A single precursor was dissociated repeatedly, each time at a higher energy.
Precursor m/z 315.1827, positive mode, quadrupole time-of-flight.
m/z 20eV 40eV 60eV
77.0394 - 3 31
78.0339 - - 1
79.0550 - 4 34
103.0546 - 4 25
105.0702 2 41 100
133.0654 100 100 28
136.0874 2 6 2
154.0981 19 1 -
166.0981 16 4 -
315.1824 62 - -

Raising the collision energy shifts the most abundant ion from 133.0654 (C9H9O+) to 105.0702 (C8H9+).
Adduct: [M+H]+
Formula: C17H22N4O2
Smiles: Cc1ccc(C(=O)NCC2CCOC2c2nnc(C)[nH]2)c(C)c1
